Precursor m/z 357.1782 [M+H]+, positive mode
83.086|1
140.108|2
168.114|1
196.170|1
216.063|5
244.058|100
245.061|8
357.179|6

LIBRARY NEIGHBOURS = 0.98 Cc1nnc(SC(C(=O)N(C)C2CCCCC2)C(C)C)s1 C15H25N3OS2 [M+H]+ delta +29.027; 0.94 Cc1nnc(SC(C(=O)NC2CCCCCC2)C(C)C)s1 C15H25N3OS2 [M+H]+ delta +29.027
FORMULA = C16H28N4OS2
FRAGMENTS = 244.058 C9H14N3OS2+, 216.063 C8H14N3S2+
SMILES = CC(C)C(Sc1nnc(N(C)C)s1)C(=O)N(C)C1CCCCC1
INSTRUMENT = Bruker timsTOF Pro 2
COLLISION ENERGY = 20 eV
CCS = 187.0
